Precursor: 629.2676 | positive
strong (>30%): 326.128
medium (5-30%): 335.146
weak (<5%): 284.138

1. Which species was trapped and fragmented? [2M+Na]+
2. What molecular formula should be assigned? C16H18FN3O2
3. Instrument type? Bruker timsTOF Pro 2
4. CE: 40 eV
5. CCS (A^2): 251.6
